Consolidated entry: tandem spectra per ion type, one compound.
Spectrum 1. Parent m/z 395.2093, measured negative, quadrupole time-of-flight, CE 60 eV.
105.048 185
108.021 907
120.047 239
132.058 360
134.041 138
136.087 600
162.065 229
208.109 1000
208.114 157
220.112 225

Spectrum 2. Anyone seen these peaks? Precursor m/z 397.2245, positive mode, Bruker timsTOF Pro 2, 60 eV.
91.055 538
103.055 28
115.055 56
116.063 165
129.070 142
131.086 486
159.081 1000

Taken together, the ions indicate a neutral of 396.2166 from 395.2093 as [M-H]-, 396.2172 from 397.2245 as [M+H]+.
Q: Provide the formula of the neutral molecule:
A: C22H28N4O3
Q: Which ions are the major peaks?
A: from the [M-H]- precursor, 132.058 C7H6N3-; 120.047 C7H6NO-; 108.021 C4H2N3O-; 105.048 C6H5N2-
Q: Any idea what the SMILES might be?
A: c12cc(C(=O)N3CCCC(c4n[nH]cc4NC(=O)COC)C3)ccc1CCCC2
